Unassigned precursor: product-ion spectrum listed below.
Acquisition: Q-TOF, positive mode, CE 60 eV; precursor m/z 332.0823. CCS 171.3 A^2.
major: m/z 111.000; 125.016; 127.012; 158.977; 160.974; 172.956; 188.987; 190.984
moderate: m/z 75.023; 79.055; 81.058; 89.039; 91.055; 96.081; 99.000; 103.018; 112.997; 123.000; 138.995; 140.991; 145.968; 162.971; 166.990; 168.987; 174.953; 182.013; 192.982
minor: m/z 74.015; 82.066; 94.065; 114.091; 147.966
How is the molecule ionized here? [M+H]+
Molecular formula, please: C15H19Cl2NO3
Canonical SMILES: Clc1c(Cl)cccc1C(C(=O)OC)N1CCC(CO)CC1
